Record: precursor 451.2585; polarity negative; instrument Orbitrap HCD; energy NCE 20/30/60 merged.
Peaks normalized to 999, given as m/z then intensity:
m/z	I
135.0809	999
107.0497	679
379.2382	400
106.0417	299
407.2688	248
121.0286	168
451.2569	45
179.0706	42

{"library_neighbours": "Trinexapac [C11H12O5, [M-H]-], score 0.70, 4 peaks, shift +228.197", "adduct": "[M-H]-", "candidate_formulas": "C25H35F3N2O2 (+1.6 ppm), C23H40N4OS2 (+3.1 ppm), C25H38F2N2OS (-3.3 ppm), C27H36N2O4 (-3.8 ppm), C28H34F2N2O (+4.1 ppm); 43 CHNOPSFCl formulas within 5 ppm", "formula": "C27H36N2O4", "precursor_ion": "C27H35N2O4-", "fragments": "407.2688 C26H35N2O2-; 379.2382 C24H31N2O2-; 179.0706 C10H11O3-; 135.0809 C9H11O-; 121.0286 C7H5O2-; 107.0497 C7H7O-; 106.0417 C7H6O-", "np_class": "Terpenoids > Diterpenoids", "name": "Repaglinide", "smiles": "CCOc1cc(CC(=O)NC(CC(C)C)c2ccccc2N2CCCCC2)ccc1C(=O)O", "reported_from": "Salvia regla"}
